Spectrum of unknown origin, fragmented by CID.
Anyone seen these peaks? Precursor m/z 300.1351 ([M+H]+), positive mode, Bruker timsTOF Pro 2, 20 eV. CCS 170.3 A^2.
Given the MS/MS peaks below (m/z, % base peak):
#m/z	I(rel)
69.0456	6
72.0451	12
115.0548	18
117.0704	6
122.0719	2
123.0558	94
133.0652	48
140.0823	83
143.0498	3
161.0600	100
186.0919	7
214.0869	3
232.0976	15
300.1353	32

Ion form [M+H]+; neutral M computed as 300.1351 - 1.0073 = 299.1278.
Mass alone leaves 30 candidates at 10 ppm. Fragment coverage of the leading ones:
C16H17N3O3 +2.8 ppm, 95%
C11H18ClN7O +5.6 ppm, 93%
C10H18N7O2P +6.2 ppm, 92%
C9H14FN9O2 +7.9 ppm, 92%
Top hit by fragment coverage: C16H17N3O3 [+2.8 ppm, RDBE 10]
Observed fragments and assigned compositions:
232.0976 C13H14NO3+, loss of C3H4N2
161.0600 C10H9O2+, loss of C6H9N3O
140.0823 C6H10N3O+, loss of C10H8O2
133.0652 C9H9O+, loss of C7H9N3O2
123.0558 C6H7N2O+, loss of C10H11NO2
115.0548 C9H7+, loss of C7H11N3O3
72.0451 C3H6NO+, loss of C13H12N2O2
Hence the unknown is O=C(CCn1cccn1)NC1CC(C(=O)O)c2ccccc21, corresponding to C16H17N3O3.
